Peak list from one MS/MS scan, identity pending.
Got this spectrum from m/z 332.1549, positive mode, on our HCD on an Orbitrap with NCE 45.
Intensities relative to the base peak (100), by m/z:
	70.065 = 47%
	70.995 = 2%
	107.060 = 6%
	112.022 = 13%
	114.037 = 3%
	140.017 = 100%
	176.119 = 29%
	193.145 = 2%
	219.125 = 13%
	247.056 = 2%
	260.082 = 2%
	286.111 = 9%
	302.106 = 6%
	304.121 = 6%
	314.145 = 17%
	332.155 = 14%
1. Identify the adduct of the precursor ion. [M+H]+
2. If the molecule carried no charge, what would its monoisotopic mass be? 331.1467
3. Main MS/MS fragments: 176.119 C10H14N3+, 140.017 C6H6NOS+, 70.065 C4H8N+
4. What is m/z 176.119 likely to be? C10H14N3+
5. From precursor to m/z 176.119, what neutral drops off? C6H8N2OS
6. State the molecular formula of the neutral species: C16H21N5OS
7. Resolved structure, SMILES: Cc1cc(N2CCCC2)nc(CNC(=O)c2sc(C)nc2C)n1
